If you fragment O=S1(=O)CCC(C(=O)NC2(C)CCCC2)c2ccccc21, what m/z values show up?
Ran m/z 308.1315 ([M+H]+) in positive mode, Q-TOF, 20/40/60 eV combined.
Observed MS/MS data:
high, > 30 %: m/z 116.0626	181.0326	209.0274	226.0544
mid, 5–30 %: m/z 115.0549	117.0700	135.0275	151.0218
CCS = 169.3
